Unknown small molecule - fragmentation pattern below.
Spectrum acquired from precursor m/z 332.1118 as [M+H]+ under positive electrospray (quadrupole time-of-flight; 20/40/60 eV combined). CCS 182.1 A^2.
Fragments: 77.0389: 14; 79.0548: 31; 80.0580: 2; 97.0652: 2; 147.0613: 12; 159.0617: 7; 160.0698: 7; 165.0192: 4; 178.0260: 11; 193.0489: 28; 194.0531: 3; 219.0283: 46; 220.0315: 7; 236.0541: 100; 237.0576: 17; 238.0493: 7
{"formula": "C18H18FNO2S", "groups": "amide, alcohol, benzene ring, thiophene, aryl fluoride", "smiles": "Cc1sc(C(=O)NC2C=CC(CO)C2)cc1-c1ccc(F)cc1"}
